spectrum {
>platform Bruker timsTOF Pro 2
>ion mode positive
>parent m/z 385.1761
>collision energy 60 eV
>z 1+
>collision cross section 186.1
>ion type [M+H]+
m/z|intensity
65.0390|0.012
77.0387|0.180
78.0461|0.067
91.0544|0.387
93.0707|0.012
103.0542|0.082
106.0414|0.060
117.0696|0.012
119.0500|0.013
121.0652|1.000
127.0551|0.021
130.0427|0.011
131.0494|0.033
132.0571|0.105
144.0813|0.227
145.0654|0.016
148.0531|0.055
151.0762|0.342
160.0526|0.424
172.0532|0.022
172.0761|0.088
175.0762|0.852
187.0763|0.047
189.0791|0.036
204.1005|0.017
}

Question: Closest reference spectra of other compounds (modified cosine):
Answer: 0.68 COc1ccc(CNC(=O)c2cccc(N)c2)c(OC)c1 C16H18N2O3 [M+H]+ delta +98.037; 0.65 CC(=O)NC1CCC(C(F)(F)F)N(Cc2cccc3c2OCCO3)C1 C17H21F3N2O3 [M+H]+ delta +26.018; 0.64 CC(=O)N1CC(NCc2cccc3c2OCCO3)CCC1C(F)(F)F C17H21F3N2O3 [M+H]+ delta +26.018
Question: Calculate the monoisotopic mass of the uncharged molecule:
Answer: 384.1685
Question: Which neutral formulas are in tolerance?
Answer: C21H24N2O5 (+0.8 ppm), C11H22F2N8O5 (+1.8 ppm), C18H28N2O5S (-8.0 ppm), C16H22F2N6O3 (-8.6 ppm); 96 CHNOPSFCl formulas within 10 ppm
Question: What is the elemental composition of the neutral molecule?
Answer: C21H24N2O5
Question: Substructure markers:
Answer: 121.0652 = methoxybenzyl; 91.0544 = benzyl/tropylium; 77.0387 = phenyl
Question: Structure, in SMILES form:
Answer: COc1ccc(CN2C(=O)NC3CC2(C)Oc2c(OC)cccc23)c(OC)c1
